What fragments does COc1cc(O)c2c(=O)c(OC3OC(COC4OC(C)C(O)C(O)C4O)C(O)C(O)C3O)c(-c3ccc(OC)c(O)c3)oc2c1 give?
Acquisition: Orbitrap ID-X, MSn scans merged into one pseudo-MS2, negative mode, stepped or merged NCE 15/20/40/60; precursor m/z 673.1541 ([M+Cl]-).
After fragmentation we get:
<pre>
271.0242(8%)
299.0188(54%)
314.0422(100%)
329.0662(32%)
637.1783(9%)
</pre>
